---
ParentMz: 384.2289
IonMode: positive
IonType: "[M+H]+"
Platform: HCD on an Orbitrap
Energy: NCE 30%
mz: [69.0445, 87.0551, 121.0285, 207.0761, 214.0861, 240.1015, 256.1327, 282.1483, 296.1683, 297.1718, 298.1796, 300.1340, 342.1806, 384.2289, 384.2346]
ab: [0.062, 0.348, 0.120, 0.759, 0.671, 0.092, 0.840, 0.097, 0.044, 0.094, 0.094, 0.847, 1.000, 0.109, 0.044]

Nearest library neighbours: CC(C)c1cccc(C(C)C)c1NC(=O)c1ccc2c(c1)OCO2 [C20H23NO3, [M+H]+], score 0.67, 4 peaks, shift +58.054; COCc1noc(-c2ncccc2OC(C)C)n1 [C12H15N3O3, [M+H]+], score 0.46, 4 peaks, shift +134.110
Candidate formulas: C16H35Cl2N5O (-0.6 ppm), C13H31FN7O3P (+1.6 ppm), C22H29N3O3 (+1.9 ppm), C19H36ClF2NS (-2.3 ppm), C20H34NO4P (-2.4 ppm); 24 CHNOPSFCl formulas within 5 ppm
So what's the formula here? C22H29N3O3
Which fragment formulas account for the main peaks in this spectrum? 342.1806 C19H24N3O3+, 300.1340 C16H18N3O3+, 297.1718 C19H23NO2+, 282.1483 C18H20NO2+, 256.1327 C16H18NO2+, 207.0761 C10H11N2O3+, 121.0285 C7H5O2+, 87.0551 C3H7N2O+
Structure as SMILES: c1(C(C)C)cccc(C(C)C)c1NC(=O)c1ccc(OC(C)C(=O)NN)cc1
